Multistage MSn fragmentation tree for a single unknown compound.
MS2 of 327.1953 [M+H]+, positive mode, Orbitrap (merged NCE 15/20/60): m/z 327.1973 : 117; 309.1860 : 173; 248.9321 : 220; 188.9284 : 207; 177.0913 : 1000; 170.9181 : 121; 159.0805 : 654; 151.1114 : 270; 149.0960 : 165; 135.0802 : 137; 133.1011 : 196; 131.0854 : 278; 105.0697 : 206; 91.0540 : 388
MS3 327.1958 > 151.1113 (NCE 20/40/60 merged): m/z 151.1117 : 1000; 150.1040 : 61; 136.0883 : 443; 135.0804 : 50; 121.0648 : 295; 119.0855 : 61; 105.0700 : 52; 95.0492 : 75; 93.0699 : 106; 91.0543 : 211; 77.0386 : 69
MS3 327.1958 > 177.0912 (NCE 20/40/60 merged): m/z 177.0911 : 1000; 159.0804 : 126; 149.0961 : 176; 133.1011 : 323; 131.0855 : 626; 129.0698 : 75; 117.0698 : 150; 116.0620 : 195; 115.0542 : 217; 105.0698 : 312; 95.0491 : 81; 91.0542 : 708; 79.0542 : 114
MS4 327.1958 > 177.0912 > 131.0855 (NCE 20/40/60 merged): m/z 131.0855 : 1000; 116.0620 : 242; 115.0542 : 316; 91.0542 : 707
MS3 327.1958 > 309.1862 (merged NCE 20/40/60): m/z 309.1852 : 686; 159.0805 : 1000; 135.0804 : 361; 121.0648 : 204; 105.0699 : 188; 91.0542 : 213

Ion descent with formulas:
C21H27O3+ -(C11H12O2)-> C10H15O+
C21H27O3+ -(C10H14O)-> C11H13O2+ -(CH2O2)-> C10H11+
C21H27O3+ -(H2O)-> C21H25O2+
Formula: C21H26O3
Smiles: COc1cc(C)c(C=CC(C)=CC=CC(C)=CC(=O)O)c(C)c1C
Name: Acitretin
